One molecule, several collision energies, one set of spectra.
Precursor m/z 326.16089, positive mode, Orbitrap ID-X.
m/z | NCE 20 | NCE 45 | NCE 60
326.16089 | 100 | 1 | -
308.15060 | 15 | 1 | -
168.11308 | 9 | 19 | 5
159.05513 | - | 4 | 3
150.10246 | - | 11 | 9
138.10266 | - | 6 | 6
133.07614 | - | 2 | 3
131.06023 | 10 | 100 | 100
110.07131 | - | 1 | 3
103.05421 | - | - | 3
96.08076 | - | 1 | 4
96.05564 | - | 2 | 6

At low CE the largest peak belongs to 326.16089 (C17H20N5O2+); by high CE, 131.06023 (C8H7N2+) is largest.
adduct	[M+H]+
formula	C17H19N5O2
smiles	c1c(NC(=O)Cc2ccc3cn[nH]c3c2)n[nH]c1C1CCOCC1
